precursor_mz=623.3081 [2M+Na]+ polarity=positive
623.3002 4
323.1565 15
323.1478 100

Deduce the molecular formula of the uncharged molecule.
C16H20N4O2
Hydrogen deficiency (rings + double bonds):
9
Instrument:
Bruker timsTOF Pro 2
Energy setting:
20 eV
CCS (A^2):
255.2
